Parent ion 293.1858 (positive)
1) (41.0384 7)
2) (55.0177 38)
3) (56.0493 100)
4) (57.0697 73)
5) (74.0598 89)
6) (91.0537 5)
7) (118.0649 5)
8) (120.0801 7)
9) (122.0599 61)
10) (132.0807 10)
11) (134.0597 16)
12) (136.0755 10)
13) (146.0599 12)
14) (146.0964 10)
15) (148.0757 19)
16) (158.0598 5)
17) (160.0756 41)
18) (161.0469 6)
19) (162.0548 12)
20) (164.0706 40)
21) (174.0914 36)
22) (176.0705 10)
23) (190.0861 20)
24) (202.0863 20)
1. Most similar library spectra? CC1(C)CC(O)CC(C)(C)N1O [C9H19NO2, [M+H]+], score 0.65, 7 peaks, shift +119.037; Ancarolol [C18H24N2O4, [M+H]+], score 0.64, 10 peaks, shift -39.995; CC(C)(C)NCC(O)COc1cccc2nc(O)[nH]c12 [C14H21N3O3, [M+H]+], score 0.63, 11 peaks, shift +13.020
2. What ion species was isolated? [M+H]+
3. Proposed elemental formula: C16H24N2O3
4. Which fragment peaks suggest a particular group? 57.0697 = butyl cation
5. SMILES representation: CC(C)(C)NCC(O)COc1cccc2c1CCC(=O)N2
6. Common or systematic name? Carteolol
7. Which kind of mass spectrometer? Orbitrap ID-X
8. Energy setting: 60% (normalized)
